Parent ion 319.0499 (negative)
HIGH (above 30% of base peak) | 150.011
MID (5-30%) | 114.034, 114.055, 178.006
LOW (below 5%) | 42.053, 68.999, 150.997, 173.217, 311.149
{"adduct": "[M-H]-", "formula": "C15H13ClN2O4", "fragments": "178.006 C9H5ClNO-; 150.011 C8H5ClN-; 114.055 C5H8NO2-; 114.034 C8H4N-", "smiles": "O=C(O)C1CCN(C(=O)c2ncoc2-c2ccccc2Cl)C1", "instrument": "Bruker timsTOF Pro 2", "collision_energy": "60 eV", "ccs": "180.4"}
